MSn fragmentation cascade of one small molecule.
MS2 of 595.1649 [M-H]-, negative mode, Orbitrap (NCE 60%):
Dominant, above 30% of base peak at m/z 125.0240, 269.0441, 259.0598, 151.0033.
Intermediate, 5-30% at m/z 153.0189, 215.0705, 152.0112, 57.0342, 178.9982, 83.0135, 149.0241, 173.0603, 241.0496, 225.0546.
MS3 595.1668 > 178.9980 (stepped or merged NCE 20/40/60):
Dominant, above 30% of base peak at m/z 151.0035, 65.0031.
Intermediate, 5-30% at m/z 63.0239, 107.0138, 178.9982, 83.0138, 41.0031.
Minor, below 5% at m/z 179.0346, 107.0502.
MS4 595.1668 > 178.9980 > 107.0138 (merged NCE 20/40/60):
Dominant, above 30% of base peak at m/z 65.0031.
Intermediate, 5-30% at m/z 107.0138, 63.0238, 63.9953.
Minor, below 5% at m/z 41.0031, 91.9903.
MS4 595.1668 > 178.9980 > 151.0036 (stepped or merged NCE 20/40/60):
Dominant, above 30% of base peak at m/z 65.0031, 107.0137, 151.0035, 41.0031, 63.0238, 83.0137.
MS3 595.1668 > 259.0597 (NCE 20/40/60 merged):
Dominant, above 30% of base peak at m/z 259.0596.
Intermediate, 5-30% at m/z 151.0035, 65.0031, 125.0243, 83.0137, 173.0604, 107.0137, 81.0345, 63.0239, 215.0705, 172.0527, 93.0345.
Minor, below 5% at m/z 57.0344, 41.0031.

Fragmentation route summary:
C27H31O15- -(C19H28O10)-> C8H3O5- -(C2O3)-> C6H3O2-
C27H31O15- -(C19H28O10)-> C8H3O5- -(CO)-> C7H3O4-
C27H31O15- -(C13H20O10)-> C14H11O5-
Formula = C27H32O15
Smiles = CC1OC(OCC2OC(Oc3cc(O)cc4c3C(=O)C(O)(Cc3ccc(O)cc3)O4)C(O)C(O)C2O)C(O)C(O)C1O
